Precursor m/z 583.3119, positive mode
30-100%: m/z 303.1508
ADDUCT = [2M+Na]+
NEUTRAL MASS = 280.1609
FORMULA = C15H24N2OS
FRAGMENTS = 303.1508 C15H24N2NaOS+
INSTRUMENT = Bruker timsTOF Pro 2
COLLISION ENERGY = 40 eV
CCS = 245.3
